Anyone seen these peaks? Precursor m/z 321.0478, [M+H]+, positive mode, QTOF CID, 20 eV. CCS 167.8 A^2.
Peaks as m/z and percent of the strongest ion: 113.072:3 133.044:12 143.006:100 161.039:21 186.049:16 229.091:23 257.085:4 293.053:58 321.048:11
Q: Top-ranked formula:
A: C12H14ClFN2O3S
Q: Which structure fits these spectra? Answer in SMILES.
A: CC1C(=O)NCCN1S(=O)(=O)Cc1ccc(F)c(Cl)c1
